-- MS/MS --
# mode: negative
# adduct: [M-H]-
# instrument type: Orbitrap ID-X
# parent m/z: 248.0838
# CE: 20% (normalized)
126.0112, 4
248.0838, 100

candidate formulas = C12H12FN3O2 (-1.1 ppm), C9H16ClF4N (+1.4 ppm), C13H16NO2P (-3.2 ppm), C14H16ClNO (-3.9 ppm), C7H15F4N3S (-4.8 ppm); 8 CHNOPSFCl formulas within 5 ppm
formula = C14H16ClNO
precursor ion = C14H15ClNO-
fragments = 126.0112 C6H5ClN-
groups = amide; benzene ring; aryl chloride
smiles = O=C(Nc1cccc(Cl)c1)C1C2CCCCC21
